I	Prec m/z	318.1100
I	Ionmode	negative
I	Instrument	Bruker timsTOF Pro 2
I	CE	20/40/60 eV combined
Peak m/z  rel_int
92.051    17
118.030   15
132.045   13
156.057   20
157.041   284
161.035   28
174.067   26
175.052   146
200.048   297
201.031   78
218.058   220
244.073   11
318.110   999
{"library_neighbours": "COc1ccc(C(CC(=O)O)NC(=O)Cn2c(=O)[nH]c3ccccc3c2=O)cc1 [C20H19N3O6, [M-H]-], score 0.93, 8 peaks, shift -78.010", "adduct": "[M-H]-", "formula": "C15H17N3O5", "fragments": "218.058 C10H8N3O3-; 201.031 C10H5N2O3-; 200.048 C10H6N3O2-; 175.052 C9H7N2O2-; 157.041 C9H5N2O-", "smiles": "COC(=O)CC(C)NC(=O)Cn1c(=O)[nH]c2ccccc2c1=O"}
